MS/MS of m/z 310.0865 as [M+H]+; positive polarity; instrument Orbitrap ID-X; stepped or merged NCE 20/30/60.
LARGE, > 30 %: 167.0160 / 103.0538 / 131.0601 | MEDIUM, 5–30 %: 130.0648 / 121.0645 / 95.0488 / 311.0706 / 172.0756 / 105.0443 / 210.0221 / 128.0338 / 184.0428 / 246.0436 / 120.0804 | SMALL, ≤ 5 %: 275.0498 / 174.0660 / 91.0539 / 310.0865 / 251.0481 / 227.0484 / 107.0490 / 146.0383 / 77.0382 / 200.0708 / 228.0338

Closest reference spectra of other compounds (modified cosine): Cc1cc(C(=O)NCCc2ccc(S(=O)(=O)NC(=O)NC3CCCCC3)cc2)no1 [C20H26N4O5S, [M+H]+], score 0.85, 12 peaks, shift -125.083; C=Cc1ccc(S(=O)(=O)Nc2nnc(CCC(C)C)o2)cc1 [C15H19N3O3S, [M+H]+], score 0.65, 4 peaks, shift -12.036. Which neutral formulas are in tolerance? C8H18F3N3O2S2 (-0.1 ppm), C8H10F3N7O3 (-1.6 ppm), C13H15N3O4S (+2.9 ppm), C12H17ClFNO5 (+4.2 ppm); 28 CHNOPSFCl formulas within 5 ppm. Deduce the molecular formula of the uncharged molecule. C13H15N3O4S. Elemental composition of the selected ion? C13H16N3O4S+. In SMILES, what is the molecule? c1cc(S(N)(=O)=O)ccc1CCNC(=O)c1cc(C)on1.
